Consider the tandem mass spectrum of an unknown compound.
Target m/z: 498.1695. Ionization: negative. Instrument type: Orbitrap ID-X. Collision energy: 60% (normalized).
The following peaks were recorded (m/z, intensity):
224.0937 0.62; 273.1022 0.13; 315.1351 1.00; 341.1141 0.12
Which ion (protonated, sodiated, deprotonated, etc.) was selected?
[M+HCOO]-
State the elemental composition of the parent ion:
C26H21FN7O3-
Q: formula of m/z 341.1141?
C19H13N6O-
MolecularFormula:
C25H20FN7O
List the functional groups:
aniline nitrogen; urea; benzene ring; pyrazole; pyrimidine; aryl fluoride
Structure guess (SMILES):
Cn1cc(-c2ccc3c(Nc4cccc(NC(=O)Nc5cccc(F)c5)c4)ncnc3c2)cn1
Which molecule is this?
SP-96
